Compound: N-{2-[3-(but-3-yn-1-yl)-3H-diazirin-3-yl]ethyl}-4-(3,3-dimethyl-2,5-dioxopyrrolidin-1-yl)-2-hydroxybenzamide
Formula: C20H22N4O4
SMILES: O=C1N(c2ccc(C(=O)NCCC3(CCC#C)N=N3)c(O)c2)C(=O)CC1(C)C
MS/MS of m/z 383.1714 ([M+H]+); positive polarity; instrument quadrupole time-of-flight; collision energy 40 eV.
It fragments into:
(246.077 100)
(136.040 48)
(162.019 39)
(218.082 14)
(77.039 14)
(190.087 13)
(200.070 12)
(91.055 12)
(83.049 6)
(191.046 3)
(106.028 3)
(163.051 3)
(179.046 3)
(174.093 3)
(134.024 2)
Collision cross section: 197.1
